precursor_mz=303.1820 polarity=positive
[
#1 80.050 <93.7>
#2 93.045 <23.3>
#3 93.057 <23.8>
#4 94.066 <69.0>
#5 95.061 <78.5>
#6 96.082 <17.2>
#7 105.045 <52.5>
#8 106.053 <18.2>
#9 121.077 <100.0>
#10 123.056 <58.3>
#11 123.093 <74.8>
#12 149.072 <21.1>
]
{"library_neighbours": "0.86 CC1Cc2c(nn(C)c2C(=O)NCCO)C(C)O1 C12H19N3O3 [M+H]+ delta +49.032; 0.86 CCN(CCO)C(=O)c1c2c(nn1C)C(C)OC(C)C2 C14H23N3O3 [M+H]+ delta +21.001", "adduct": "[M+H]+", "candidate_formulas": "C8H24ClFN8O (+0.5 ppm), C16H22N4O2 (+1.5 ppm), C13H26N4O2S (-9.7 ppm); 16 CHNOPSFCl formulas within 10 ppm", "formula": "C16H22N4O2", "fragments": "121.077 C7H9N2+, 95.061 C5H7N2+, 80.050 C5H6N+", "groups": "amide; pyrazole", "smiles": "CC1Cc2c(nn(C)c2C(=O)N(C)Cc2ccc[nH]2)C(C)O1", "instrument": "Bruker timsTOF Pro 2", "collision_energy": "60 eV", "ccs": "172.8"}
